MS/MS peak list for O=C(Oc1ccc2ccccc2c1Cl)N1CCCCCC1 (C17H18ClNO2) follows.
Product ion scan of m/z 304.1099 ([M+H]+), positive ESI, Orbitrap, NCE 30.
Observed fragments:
>30%: 126.091 [C7H12NO+] | 5-30%: 55.054 [C4H7+] 83.085 [C6H11+] 98.096 [C6H12N+] | <5%: 70.065 [C4H8N+]
